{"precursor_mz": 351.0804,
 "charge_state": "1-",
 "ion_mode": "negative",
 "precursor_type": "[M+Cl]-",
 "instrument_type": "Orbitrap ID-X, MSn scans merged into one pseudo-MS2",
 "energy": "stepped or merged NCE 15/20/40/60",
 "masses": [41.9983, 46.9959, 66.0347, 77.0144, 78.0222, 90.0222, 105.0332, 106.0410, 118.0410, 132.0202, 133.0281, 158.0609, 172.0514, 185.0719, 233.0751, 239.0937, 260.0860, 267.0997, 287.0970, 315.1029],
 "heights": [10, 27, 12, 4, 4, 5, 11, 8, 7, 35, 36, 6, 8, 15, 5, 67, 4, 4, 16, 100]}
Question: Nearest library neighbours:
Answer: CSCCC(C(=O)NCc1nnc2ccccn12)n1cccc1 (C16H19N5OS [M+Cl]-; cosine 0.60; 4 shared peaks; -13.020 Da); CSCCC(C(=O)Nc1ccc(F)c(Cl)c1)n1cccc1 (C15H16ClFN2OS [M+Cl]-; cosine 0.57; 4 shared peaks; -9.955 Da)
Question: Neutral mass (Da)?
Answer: 316.1106
Question: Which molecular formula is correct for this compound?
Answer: C14H16N6OS
Question: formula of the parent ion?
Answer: C14H16ClN6OS-
Question: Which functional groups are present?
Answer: amide; thioether; pyridine
Question: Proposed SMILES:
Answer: CSCCC(C(=O)Nc1ccn2nnnc2c1)n1cccc1
